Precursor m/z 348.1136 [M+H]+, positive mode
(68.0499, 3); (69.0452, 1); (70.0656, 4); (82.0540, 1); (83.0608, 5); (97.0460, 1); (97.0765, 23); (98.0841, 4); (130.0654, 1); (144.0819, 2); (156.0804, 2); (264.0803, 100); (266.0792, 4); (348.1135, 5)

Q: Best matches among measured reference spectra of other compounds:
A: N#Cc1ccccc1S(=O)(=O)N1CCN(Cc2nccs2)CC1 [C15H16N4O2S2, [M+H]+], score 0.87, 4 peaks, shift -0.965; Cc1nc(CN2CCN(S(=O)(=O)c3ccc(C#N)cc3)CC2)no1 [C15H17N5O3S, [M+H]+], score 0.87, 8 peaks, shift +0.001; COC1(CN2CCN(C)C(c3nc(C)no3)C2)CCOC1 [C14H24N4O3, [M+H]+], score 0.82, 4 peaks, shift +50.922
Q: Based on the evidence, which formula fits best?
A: C15H17N5O3S
Q: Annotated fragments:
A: 264.0803 C12H14N3O2S+; 98.0841 C5H10N2+; 97.0765 C5H9N2+; 83.0608 C4H7N2+; 70.0656 C4H8N+
Q: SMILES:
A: C(#N)c1cccc(S(=O)(=O)N2CCN(Cc3noc(C)n3)CC2)c1
Q: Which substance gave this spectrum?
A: 3-({4-[(5-methyl-1,2,4-oxadiazol-3-yl)methyl]piperazin-1-yl}sulfonyl)benzonitrile
Q: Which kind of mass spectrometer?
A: Bruker timsTOF Pro 2
Q: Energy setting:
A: stepped 20/40/60 eV
Q: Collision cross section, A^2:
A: 184.8
